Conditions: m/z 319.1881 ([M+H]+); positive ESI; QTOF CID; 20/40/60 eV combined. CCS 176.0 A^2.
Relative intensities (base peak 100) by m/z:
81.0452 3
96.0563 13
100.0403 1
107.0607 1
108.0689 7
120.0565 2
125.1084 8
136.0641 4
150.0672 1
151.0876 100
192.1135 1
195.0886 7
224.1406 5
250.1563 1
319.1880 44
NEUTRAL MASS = 318.1804
PRECURSOR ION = C15H23N6O2+
FORMULA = C15H22N6O2
NAME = 5-[(2S,4R)-4-methoxy-1-[1-methyl-3-(propan-2-yl)-1H-pyrazole-5-carbonyl]pyrrolidin-2-yl]-1H-1,2,4-triazole
SMILES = COC1CC(c2ncn[nH]2)N(C(=O)c2cc(C(C)C)nn2C)C1
